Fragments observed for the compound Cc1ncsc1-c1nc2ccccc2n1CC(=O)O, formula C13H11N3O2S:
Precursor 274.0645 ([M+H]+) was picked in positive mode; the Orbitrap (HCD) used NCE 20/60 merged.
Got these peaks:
[274.0643,100]
[169.0763,26]
[188.0405,22]
[187.0327,14]
[201.0484,6]
[155.0605,5]
[202.0563,5]
[156.0683,4]
[215.0516,4]
[214.0438,4]
[157.0762,3]
[174.0250,3]
[144.0684,3]
[170.0841,3]
[131.0605,3]
[143.0606,2]
